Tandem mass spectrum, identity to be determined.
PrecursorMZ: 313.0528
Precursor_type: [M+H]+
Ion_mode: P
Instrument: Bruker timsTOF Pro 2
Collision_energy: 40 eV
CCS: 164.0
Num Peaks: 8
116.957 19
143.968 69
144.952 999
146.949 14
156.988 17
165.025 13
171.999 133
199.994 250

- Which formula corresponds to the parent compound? C12H13ClN4O2S
- Give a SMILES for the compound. CC(Cn1cccn1)(NC(=O)c1cscc1Cl)C(N)=O
- Which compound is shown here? 2-[(4-chlorothiophen-3-yl)formamido]-2-methyl-3-(1H-pyrazol-1-yl)propanamide
